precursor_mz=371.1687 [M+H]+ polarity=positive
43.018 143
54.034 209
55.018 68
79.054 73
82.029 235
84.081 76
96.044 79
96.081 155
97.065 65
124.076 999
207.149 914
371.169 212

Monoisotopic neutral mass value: 370.1617. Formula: C17H21F3N4O2. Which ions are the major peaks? 207.149 C12H19N2O+, 124.076 C7H10NO+, 96.081 C6H10N+, 96.044 C5H6NO+, 84.081 C5H10N+, 82.029 C4H4NO+, 54.034 C3H4N+, 43.018 C2H3O+. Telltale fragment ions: 84.081 = tetrahydropyridinium (piperidine type). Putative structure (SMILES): CC(C)c1ocnc1CN1CCC(Oc2nccc(C(F)(F)F)n2)CC1. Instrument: Orbitrap ID-X, MSn scans merged into one pseudo-MS2. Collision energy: stepped or merged NCE 20/30/40/60.
